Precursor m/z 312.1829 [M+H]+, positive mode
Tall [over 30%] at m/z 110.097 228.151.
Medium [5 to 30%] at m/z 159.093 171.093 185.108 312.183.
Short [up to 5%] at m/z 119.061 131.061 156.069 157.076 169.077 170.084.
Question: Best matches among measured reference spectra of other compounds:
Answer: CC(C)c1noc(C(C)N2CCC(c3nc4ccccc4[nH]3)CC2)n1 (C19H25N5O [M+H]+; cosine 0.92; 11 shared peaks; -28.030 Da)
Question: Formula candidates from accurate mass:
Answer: C17H21N5O (+3.3 ppm), C13H29NO5S (-3.3 ppm), C16H25NO5 (+7.6 ppm); 19 CHNOPSFCl formulas within 10 ppm
Question: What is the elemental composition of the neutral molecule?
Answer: C17H21N5O
Question: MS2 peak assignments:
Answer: 228.151 C14H18N3+, 185.108 C12H13N2+, 110.097 C7H12N+
Question: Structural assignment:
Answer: Cc1noc(C(C)N2CCC(c3nc4ccccc4[nH]3)CC2)n1
Question: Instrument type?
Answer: Bruker timsTOF Pro 2
Question: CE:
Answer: stepped 20/40/60 eV
Question: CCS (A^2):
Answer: 170.5
